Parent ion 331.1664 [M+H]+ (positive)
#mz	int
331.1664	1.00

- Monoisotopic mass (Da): 330.1593
- Which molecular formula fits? C19H18N6
- Instrument: Orbitrap ID-X
- Energy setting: NCE 20
